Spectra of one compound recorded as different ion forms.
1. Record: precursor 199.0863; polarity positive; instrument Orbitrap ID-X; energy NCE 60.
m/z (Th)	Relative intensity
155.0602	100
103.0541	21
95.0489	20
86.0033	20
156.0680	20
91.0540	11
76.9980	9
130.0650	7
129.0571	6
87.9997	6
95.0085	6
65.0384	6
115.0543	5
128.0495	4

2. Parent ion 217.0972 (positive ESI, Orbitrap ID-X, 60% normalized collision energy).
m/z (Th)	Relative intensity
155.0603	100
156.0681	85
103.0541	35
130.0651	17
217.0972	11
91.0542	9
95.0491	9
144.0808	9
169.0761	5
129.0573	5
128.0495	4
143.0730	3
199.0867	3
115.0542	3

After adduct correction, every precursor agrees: 216.0896 from 199.0863 as [M+H-H2O]+, 216.0899 from 217.0972 as [M+H]+.
formula	C12H12N2O2
fragments	from the [M+H-H2O]+ precursor, 156.0680 C10H8N2+; 155.0602 C10H7N2+; 91.0540 C7H7+
smiles	Cc1ccc(-n2nc(C(=O)O)cc2C)cc1
